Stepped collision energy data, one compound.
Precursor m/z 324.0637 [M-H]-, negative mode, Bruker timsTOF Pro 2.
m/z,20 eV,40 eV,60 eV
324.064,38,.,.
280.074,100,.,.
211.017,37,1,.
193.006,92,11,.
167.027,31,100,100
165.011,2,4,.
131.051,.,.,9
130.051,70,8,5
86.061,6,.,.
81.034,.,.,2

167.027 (C9H8ClO-) becomes the base peak at high energy, while 280.074 (C14H15ClNO3-) holds that role at low energy.
{"formula": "C15H16ClNO5", "name": "4-(6-chloro-3,4-dihydro-2H-1-benzopyran-3-carbonyl)morpholine-3-carboxylic acid", "smiles": "Clc1ccc2c(c1)CC(C(=O)N1CCOCC1C(=O)O)CO2"}
